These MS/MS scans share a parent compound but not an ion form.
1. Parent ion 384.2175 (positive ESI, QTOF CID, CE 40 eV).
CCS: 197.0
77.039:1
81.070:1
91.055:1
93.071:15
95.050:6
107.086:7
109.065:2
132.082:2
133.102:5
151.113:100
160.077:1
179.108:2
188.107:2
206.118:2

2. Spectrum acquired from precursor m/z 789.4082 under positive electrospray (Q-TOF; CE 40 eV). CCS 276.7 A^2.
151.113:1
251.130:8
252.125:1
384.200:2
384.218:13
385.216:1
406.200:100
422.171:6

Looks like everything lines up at 383.2102 from 384.2175 as [M+H]+; 383.2095 from 789.4082 as [2M+Na]+ neutral.
Q: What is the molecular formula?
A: C23H29NO4
Q: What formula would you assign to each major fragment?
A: from the [2M+Na]+ precursor, 406.200 C23H29NNaO4+
Q: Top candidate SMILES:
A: C1CCN(C(=O)C(C)OC(=O)C23CC4CC(CC(O)(C4)C2)C3)c2ccccc21
Q: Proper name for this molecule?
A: 1-oxo-1-(1,2,3,4-tetrahydroquinolin-1-yl)propan-2-yl 3-hydroxyadamantane-1-carboxylate
